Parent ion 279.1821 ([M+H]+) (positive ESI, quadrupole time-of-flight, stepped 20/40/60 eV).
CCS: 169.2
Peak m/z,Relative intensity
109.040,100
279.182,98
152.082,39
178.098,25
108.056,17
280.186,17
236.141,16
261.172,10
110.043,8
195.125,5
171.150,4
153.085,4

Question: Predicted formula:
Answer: C14H22N4O2
Question: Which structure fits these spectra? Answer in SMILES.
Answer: Cc1cc(C(=O)N2CCN(C3CCCC3O)CC2)[nH]n1
